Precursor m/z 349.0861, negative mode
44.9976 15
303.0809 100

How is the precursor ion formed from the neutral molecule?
[M+HCOO]-
Enter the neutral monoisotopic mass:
304.0882
Determine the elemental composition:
C15H16N2O3S
In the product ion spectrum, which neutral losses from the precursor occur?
CH2O2 (formic acid from the adduct) to 303.0809
Structural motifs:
amide, pyridine, thiophene
Elucidated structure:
c1cnc(OC2CCOC2)cc1C(=O)NCc1cccs1
Instrument:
Orbitrap ID-X
Energy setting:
NCE 20
